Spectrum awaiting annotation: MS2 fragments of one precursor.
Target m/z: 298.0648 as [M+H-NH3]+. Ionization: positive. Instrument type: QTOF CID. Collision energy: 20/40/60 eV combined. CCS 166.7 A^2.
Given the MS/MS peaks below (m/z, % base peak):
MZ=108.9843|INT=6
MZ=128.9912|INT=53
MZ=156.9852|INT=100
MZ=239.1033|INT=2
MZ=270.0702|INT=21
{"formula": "C14H16ClFN2O3", "smiles": "C1CN(C(=O)c2ccc(Cl)c(F)c2)C(COC)(C(N)=O)C1"}
